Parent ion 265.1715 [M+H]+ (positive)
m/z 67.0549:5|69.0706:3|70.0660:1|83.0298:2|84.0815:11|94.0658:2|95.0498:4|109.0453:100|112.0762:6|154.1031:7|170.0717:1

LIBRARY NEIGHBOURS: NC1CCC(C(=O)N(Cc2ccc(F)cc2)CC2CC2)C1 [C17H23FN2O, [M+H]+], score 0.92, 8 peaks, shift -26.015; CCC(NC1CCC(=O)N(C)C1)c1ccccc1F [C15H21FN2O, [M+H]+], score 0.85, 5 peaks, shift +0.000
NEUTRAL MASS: 264.1638
FORMULA: C15H21FN2O
FRAGMENTS: 154.1031 C9H13FN+; 112.0762 C6H10NO+; 109.0453 C7H6F+; 84.0815 C5H10N+; 67.0549 C5H7+
SMILES: CCN(Cc1cccc(F)c1)C(=O)C1CCCC1N
NAME: 2-amino-N-ethyl-N-[(3-fluorophenyl)methyl]cyclopentane-1-carboxamide
INSTRUMENT: Bruker timsTOF Pro 2
COLLISION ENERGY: 40 eV
CCS: 164.9
